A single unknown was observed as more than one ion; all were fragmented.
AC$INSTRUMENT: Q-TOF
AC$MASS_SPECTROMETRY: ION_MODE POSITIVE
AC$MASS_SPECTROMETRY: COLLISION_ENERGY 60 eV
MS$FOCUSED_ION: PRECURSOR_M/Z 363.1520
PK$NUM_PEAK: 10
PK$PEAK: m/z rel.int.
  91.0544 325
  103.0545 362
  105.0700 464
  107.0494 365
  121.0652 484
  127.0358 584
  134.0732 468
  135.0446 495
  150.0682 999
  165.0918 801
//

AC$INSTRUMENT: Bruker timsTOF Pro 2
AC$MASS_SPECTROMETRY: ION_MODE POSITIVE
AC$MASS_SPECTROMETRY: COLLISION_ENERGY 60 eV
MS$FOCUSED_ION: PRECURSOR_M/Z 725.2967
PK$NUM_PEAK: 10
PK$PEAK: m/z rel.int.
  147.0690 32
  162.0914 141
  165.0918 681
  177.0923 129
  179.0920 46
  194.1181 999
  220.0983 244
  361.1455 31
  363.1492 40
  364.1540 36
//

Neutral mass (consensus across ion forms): 362.1447 from 363.1520 as [M+H]+, 362.1447 from 725.2967 as [2M+H]+
FORMULA: C19H20F2N2O3
FRAGMENTS: from the [M+H]+ precursor, 135.0446 C8H7O2+; 134.0732 C9H10O+; 127.0358 C7H5F2+; 121.0652 C8H9O+; 105.0700 C8H9+
SMILES: COc1cc2c(cc1OC)CN(C(=O)NCc1cc(F)ccc1F)CC2
